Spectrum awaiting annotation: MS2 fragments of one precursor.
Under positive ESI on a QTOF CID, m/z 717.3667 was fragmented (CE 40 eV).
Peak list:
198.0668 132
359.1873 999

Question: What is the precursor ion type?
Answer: [2M+H]+
Question: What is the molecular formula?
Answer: C22H22N4O
Question: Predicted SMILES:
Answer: CC1(Cc2ccccc2)CN(C(=O)c2cccc(Nc3ncccn3)c2)C1
